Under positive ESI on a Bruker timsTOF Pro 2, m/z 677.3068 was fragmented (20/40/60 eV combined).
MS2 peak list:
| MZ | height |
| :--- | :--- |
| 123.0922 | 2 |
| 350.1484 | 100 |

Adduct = [2M+Na]+
Formula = C18H21N3O3
Precursor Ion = C36H42N6NaO6+
Smiles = CN(C(=O)c1cc(=O)[nH]c(C2CC2)n1)C(CCO)c1ccccc1
